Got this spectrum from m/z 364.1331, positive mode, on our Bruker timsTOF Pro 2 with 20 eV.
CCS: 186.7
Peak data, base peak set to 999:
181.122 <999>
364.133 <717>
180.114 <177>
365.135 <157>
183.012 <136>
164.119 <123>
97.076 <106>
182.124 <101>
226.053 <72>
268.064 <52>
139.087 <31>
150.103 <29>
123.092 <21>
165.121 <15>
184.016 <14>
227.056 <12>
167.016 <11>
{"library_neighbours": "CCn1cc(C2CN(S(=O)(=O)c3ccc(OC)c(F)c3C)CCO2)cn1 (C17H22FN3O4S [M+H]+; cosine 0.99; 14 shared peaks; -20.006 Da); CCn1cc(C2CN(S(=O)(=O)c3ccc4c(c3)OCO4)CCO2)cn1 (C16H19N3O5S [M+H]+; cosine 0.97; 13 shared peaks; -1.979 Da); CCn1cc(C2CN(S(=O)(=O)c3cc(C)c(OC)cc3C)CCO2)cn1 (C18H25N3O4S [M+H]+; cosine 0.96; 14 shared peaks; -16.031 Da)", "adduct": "[M+H]+", "formula": "C17H21N3O4S", "precursor_ion": "C17H22N3O4S+", "fragments": "226.053 C10H12NO3S+; 183.012 C8H7O3S+; 180.114 C9H14N3O+; 164.119 C9H14N3+; 97.076 C5H9N2+", "smiles": "CCn1cc(C2CN(S(=O)(=O)c3ccc4c(c3)CCO4)CCO2)cn1"}
